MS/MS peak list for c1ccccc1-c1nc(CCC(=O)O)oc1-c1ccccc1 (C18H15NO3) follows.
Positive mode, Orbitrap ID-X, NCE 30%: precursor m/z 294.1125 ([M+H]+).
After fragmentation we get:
103.0543 100
117.0701 8
206.0969 31 C15H12N+
234.0919 57 C16H12NO+
276.1026 79 C18H14NO2+
294.1132 13 C18H16NO3+
